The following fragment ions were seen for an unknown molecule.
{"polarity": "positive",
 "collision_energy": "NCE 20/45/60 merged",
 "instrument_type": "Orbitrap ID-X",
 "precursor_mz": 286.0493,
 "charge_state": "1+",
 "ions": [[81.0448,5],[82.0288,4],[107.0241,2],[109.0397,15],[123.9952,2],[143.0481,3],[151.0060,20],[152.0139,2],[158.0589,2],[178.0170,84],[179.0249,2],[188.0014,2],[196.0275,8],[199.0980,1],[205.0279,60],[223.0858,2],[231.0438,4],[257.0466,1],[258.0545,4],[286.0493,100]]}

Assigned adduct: [M+H]+. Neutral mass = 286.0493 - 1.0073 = 285.0420 Da.
Tolerance 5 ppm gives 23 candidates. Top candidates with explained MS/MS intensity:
C8H5F2N7O3 -0.6 ppm, 99%
C13H8ClN5O +1.0 ppm, 99%
C12H8N5O2P +1.6 ppm, 99%
Fragment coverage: C13H8ClN5O equals C8H5F2N7O3. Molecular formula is C13H8ClN5O (+1.0 ppm, RDBE 12).
The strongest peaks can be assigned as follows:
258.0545 C12H9ClN5+, loss of carbon monoxide (CO)
205.0279 C9H6ClN4+, loss of C4H3NO
Compound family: Benzodiazines
Hence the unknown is Nc1nc2ccc(Cl)cc2c2nc(-c3ccco3)nn12, corresponding to C13H8ClN5O.
